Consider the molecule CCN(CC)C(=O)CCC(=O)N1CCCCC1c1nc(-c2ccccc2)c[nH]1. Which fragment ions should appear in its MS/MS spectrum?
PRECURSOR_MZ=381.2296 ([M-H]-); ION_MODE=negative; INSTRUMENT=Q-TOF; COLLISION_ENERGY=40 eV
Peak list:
98.025	38	C4H4NO2-
182.085	7	C12H10N2-
209.109	33	C14H13N2-
226.135	100	C14H16N3-
308.141	14	C18H18N3O2-
